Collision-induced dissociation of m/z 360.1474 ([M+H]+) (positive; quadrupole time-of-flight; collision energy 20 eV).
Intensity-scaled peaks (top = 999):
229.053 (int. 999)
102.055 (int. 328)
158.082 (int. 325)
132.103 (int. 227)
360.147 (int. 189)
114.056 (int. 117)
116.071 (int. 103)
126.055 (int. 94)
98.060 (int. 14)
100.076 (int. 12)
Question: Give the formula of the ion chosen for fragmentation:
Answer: C17H19FN5O3+
Question: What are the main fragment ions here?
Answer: 229.053 C11H6FN4O+; 158.082 C7H12NO3+; 132.103 C6H14NO2+; 114.056 C5H8NO2+; 102.055 C4H8NO2+
Question: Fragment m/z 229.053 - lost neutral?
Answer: C6H13NO2
Question: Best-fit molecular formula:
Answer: C17H18FN5O3
Question: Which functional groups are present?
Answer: methoxy; nitrile; urea; benzene ring; morpholine; pyrazole; aryl fluoride
Question: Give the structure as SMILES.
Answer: COCC1CN(C(=O)Nc2ccn(-c3cccc(F)c3C#N)n2)CCO1
